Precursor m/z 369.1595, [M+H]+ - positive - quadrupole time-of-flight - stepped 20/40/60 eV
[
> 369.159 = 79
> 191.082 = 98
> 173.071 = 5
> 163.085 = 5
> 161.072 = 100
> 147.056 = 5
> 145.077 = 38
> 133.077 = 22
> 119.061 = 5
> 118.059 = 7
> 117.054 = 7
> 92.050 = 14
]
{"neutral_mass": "368.1518", "candidate_formulas": "C16H24N4O4S (+1.1 ppm), C9H18F6N8O (+3.9 ppm), C13H25F5N2O2S (-9.4 ppm); 80 CHNOPSFCl formulas within 10 ppm", "formula": "C16H24N4O4S", "fragments": "191.082 C10H11N2O2+; 161.072 C9H9N2O+; 145.077 C9H9N2+", "groups": "amide, sulfonamide, pyridine, piperazine, morpholine", "smiles": "S(C)(=O)(=O)N1CCN(C(=O)c2cccnc2N2CCOCC2)CC1C"}
